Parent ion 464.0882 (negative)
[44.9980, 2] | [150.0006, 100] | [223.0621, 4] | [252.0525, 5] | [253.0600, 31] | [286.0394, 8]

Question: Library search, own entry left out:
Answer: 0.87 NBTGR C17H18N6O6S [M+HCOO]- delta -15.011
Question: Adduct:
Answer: [M+HCOO]-
Question: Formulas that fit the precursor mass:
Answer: C17H17N5O6S (+0.1 ppm), C17H14F5N3O4 (-1.1 ppm), C11H23Cl2N7O4S (-2.2 ppm), C10H19F6N5O2S2 (+3.7 ppm), C18H18N3O7P (+4.2 ppm); 117 CHNOPSFCl formulas within 5 ppm
Question: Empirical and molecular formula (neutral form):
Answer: C17H17N5O6S
Question: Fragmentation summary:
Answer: 150.0006 C5H2N4S-
Question: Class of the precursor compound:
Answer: Nucleosides, nucleotides, and analogues > Purine nucleosides
Question: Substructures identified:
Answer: alcohol, nitro, thioether, benzene ring, imidazole, pyrimidine
Question: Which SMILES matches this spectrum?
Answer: O=[N+]([O-])c1ccc(CSc2ncnc3c2ncn3C2OC(CO)C(O)C2O)cc1
Question: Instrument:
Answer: Orbitrap ID-X
Question: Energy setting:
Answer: NCE 60
